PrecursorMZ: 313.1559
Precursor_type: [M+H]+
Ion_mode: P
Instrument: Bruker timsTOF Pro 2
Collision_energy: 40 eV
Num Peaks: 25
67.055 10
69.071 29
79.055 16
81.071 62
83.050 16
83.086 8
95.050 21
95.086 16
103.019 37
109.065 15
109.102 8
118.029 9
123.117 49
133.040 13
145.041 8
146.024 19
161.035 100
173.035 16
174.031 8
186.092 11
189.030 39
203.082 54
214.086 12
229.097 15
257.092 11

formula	C18H20N2O3
smiles	CC(C)=CC1C(C(=O)Nc2ccc3c(c2)C(=O)NC3=O)C1(C)C
name	N-(1,3-dioxo-2,3-dihydro-1H-isoindol-5-yl)-2,2-dimethyl-3-(2-methylprop-1-en-1-yl)cyclopropane-1-carboxamide
